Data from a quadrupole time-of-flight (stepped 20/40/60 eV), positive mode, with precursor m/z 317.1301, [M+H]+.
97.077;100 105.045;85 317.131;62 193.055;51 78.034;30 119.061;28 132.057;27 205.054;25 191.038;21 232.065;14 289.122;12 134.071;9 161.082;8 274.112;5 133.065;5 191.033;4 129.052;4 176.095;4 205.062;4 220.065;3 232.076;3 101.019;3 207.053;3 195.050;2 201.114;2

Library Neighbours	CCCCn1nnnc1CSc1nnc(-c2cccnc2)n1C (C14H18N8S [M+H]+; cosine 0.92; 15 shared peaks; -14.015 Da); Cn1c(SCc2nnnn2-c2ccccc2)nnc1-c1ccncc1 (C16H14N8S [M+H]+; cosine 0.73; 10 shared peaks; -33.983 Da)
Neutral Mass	316.1219
Formula	C13H16N8S
Smiles	n1nc(CSc2nnc(-c3cccnc3)n2C)n(CCC)n1
